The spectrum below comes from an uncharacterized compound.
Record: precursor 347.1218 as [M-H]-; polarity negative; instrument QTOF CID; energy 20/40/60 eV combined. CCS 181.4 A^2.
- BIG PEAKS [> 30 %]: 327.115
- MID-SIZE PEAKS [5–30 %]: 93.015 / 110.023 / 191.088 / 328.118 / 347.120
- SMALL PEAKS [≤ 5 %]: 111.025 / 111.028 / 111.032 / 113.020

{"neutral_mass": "348.1285", "precursor_ion": "C18H17F2N2O3-", "fragments": "327.115 C18H16FN2O3-, 113.020 C6H3F2-, 110.023 C5H4NO2-", "neutral_losses": "FH (hydrogen fluoride) to 327.115", "formula": "C18H18F2N2O3", "rdbe": "10", "groups": "amide; benzene ring; furan; aryl fluoride", "smiles": "NC(=O)c1ccc(C(=O)NC2(c3ccc(F)cc3F)CCCCC2)o1"}
